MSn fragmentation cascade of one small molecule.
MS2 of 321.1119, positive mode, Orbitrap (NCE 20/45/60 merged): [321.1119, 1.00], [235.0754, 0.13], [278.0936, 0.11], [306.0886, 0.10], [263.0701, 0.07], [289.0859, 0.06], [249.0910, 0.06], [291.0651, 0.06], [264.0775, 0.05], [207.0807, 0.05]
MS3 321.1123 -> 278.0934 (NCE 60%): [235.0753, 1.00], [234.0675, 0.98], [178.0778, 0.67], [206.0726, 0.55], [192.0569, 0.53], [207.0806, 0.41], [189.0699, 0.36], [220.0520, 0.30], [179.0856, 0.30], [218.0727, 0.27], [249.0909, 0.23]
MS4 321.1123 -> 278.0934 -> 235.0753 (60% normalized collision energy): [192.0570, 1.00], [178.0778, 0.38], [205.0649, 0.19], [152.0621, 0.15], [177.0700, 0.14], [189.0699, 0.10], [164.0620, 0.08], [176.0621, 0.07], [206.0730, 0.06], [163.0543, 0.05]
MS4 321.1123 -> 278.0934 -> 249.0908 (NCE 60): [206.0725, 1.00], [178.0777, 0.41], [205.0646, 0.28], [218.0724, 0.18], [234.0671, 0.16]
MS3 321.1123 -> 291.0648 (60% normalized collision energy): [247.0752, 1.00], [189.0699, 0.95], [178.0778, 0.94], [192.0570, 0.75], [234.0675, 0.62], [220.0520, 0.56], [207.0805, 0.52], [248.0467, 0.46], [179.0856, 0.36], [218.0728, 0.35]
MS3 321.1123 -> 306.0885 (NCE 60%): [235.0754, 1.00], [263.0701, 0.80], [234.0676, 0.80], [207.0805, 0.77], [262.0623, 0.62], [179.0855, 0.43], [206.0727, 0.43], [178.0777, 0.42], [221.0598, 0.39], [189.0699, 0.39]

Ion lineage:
C20H17O4+ -(C2H3O)-> C18H14O3+ -(C2H3O)-> C16H11O2+
C20H17O4+ -(C2H3O)-> C18H14O3+ -(CHO)-> C17H13O2+
C20H17O4+ -(C2H6)-> C18H11O4+
C20H17O4+ -(CH3)-> C19H14O4+
Ion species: [M+H-H2O]+
Provide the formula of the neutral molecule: C20H18O5
Into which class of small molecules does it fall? Benzofurans
Annotated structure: c12cc(OC)ccc1oc(C)c2C(O)c1cc2cc(OC)ccc2o1
